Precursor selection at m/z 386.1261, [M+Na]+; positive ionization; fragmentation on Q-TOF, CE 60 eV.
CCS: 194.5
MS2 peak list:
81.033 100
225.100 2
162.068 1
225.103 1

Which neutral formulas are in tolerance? C16H21N5O3S (+1.0 ppm), C17H14FN9 (+3.5 ppm), C21H18FN3O2 (-3.9 ppm), C15H25NO7S (+4.7 ppm); 83 CHNOPSFCl formulas within 10 ppm. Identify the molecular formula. C16H21N5O3S. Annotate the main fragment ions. 81.033 C5H5O+. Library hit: 1-cyclopentyl-3-[2-({4-[(furan-2-yl)methyl]-4H-1,2,4-triazol-3-yl}sulfanyl)propanoyl]urea. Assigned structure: CC(Sc1nncn1Cc1ccco1)C(=O)NC(=O)NC1CCCC1.
